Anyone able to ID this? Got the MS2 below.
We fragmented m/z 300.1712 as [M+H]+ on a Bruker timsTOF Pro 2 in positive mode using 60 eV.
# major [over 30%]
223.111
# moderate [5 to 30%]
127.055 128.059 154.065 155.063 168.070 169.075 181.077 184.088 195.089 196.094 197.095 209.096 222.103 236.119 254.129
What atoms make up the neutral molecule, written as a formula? C17H21N3O2. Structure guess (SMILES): OCCc1cccc(-c2cnc(N3CCCC(O)C3)nc2)c1.
